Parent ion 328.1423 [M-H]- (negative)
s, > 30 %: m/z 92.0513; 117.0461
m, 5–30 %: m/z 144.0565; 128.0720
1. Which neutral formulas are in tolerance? C16H19N5O3 (+2.4 ppm), C14H24N3O4P (-2.6 ppm), C14H29Cl2NO3 (-8.7 ppm); 41 CHNOPSFCl formulas within 10 ppm
2. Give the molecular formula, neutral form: C16H19N5O3
3. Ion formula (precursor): C16H18N5O3-
4. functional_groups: amide, benzene ring
5. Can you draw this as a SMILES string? NC(=O)C1(CNC(=O)c2cnn(-c3ccccc3)n2)CCOCC1
6. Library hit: N-[(4-carbamoyloxan-4-yl)methyl]-2-phenyl-2H-1,2,3-triazole-4-carboxamide
7. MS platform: Bruker timsTOF Pro 2
8. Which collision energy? 40 eV
9. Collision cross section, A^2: 183.0
